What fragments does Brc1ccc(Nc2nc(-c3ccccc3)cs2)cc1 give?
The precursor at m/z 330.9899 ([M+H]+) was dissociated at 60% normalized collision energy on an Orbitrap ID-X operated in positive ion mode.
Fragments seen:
strong (>30%): 104.0491 149.0292 251.0640
medium (5-30%): 91.0539 106.0648 117.0570 123.0260 134.0182 135.0260 150.0244 150.0373 252.0719
weak (<5%): 122.0182 148.0214 224.0531
